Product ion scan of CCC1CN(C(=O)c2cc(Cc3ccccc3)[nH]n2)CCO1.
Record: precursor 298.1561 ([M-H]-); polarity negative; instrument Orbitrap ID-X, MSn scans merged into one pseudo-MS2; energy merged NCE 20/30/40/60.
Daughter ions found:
157.077 / 100
298.156 / 51
201.066 / 17
65.014 / 16
116.050 / 15
66.034 / 6
40.019 / 4
41.998 / 3
156.069 / 2
